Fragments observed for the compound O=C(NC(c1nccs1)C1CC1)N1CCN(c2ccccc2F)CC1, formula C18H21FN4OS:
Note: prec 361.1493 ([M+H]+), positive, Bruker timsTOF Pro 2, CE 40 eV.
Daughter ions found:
strong (>30%): 138.0381
medium (5-30%): 123.0147 136.0225 138.0723 181.1142
weak (<5%): 181.0440 207.0939
